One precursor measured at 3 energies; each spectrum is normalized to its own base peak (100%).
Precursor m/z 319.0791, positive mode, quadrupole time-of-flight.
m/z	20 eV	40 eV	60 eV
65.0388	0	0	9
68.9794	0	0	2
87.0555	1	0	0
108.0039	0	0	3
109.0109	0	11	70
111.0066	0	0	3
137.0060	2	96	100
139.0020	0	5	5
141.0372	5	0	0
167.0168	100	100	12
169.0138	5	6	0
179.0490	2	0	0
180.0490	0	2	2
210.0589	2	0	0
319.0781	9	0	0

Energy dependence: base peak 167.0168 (C8H7O2S+) at low CE -> 137.0060 (C7H5OS+) at high CE.
Question: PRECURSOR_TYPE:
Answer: [M+H]+
Question: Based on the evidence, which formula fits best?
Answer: C12H18N2O4S2
Question: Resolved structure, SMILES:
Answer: CCS(=O)(=O)NCCNC(=O)c1cc2c(s1)CCOC2
